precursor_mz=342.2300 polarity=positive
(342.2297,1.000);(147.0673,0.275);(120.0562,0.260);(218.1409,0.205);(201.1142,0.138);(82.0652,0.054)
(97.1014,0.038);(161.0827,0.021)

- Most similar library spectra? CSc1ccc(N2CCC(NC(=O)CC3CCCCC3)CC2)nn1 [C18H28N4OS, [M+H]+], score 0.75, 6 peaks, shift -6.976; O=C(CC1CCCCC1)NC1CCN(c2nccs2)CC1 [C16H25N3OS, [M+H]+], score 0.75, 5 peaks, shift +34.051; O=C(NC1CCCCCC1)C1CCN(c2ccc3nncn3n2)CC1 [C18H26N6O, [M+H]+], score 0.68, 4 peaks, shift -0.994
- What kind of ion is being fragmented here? [M+H]+
- Formulas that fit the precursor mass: C13H29F2N5O3 (-3.3 ppm), C19H27N5O (+3.4 ppm), C14H33FN3O3P (-4.8 ppm), C16H33F2NO2S (+8.0 ppm), C13H32ClN5O3 (+9.8 ppm); 17 CHNOPSFCl formulas within 10 ppm
- Formula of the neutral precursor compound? C19H27N5O
- State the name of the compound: 2-cyclohexyl-N-(1-{imidazo[1,2-b]pyridazin-6-yl}piperidin-4-yl)acetamide
- Identify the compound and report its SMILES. O=C(CC1CCCCC1)NC1CCN(c2ccc3nccn3n2)CC1
- Which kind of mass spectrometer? Bruker timsTOF Pro 2
- CE: stepped 20/40/60 eV
- Collision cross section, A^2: 194.6
